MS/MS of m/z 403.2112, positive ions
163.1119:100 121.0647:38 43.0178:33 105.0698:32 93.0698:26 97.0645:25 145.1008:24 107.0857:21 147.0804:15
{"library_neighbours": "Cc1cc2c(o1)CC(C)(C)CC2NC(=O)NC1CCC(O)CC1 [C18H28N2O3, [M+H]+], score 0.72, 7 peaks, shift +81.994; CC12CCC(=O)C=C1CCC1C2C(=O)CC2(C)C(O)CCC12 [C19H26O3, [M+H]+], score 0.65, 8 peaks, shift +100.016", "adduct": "[M+H]+", "formula": "C23H30O6", "precursor_ion": "C23H31O6+", "fragments": "163.1119 C11H15O+, 121.0647 C8H9O+, 105.0698 C8H9+, 93.0698 C7H9+, 43.0178 C2H3O+", "class": "Pregnane steroids", "name": "Cortisone acetate", "smiles": "CC(=O)OCC(=O)C1(O)CCC2C3CCC4=CC(=O)CCC4(C)C3C(=O)CC21C", "instrument": "Orbitrap ID-X", "collision_energy": "NCE 60%"}
